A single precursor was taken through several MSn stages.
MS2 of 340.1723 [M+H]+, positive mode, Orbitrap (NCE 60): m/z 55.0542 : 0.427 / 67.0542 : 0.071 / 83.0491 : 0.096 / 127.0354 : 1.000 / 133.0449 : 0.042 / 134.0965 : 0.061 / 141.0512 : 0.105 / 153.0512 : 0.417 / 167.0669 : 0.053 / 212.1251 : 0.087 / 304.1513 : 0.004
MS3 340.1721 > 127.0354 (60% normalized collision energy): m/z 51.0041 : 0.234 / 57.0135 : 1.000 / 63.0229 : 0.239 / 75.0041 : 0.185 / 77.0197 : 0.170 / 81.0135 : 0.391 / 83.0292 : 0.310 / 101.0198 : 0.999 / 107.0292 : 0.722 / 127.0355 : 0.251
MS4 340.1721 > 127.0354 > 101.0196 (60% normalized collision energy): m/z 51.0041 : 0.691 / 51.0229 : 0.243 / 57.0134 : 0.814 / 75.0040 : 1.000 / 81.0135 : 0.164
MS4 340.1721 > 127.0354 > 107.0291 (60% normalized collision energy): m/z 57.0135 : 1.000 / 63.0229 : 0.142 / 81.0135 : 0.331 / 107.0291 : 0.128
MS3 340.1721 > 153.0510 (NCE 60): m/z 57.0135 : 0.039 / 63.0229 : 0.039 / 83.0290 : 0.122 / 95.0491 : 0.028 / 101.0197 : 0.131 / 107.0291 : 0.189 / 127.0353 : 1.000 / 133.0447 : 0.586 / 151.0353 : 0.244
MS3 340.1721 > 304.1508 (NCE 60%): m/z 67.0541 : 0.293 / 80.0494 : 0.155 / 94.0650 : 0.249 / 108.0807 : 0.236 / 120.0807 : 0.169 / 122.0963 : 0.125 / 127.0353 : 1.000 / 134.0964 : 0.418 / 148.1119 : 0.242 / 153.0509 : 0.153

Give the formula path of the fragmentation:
C18H24F2NO3+ -(C11H19NO3)-> C7H5F2+ -(C2H2)-> C5H3F2+
C18H24F2NO3+ -(C11H19NO3)-> C7H5F2+ -(FH)-> C7H4F+
C18H24F2NO3+ -(C9H17NO3)-> C9H7F2+
C18H24F2NO3+ -(H4O2)-> C18H20F2NO+
- From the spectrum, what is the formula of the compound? C18H23F2NO3
- What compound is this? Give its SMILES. O=C(C(O)C1(O)CCC1)N1CCC(Cc2cc(F)ccc2F)CC1
